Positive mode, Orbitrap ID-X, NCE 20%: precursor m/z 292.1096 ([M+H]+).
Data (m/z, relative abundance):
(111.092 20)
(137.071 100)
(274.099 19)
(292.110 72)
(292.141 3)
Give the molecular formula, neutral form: C14H14FN3O3. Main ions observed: 274.099 C14H13FN3O2+; 137.071 C7H9N2O+; 111.092 C6H11N2+. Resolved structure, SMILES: Cc1nn(C)c(C)c1C(=O)Nc1ccc(F)c(C(=O)O)c1.
